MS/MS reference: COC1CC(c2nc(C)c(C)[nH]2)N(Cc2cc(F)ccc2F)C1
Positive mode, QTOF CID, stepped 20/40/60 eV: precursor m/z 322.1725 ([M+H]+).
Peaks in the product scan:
mz,intensity
97.077,39
101.021,2
109.077,2
127.036,100
135.093,6
147.093,9
194.079,37
226.105,83
290.147,5
322.173,40
